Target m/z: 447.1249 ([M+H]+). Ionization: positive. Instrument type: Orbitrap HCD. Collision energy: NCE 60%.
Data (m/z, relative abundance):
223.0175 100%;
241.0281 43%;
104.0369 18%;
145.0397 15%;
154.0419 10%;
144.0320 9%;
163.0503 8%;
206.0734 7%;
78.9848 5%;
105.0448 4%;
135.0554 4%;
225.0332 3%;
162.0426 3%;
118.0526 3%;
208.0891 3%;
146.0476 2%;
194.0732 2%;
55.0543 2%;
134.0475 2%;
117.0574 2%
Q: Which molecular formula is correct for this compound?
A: C21H23ClN4O3S
Q: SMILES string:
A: Cc1ccc(Cl)cc1N1CCC(CNC(=O)c2nc(S(C)(=O)=O)n3ccccc23)C1
